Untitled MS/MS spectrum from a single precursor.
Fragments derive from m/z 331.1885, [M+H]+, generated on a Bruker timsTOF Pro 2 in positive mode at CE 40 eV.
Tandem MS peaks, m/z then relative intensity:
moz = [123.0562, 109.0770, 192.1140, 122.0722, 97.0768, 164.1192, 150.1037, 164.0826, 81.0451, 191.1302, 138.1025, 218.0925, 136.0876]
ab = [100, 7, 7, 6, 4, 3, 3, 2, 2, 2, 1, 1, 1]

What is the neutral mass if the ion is [M+H]+? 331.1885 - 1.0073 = 330.1812 Da.
Elemental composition C16H22N6O2 (+2.4 ppm, RDBE 9), picked from 38 formulas within 10 ppm.
Major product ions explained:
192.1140 C10H14N3O+, loss of C6H9N3O
164.1192 C9H14N3+, loss of C7H9N3O2
150.1037 C8H12N3+, loss of C8H11N3O2
123.0562 C6H7N2O+, loss of C10H16N4O
122.0722 C6H8N3+, loss of C10H15N3O2
109.0770 C6H9N2+, loss of C10H14N4O2
97.0768 C5H9N2+, loss of C11H14N4O2
Conclusion: N-[2-(1-ethyl-1H-pyrazol-5-yl)-6-oxopiperidin-3-yl]-1,3-dimethyl-1H-pyrazole-5-carboxamide, C16H22N6O2, CCn1nccc1C1NC(=O)CCC1NC(=O)c1cc(C)nn1C.
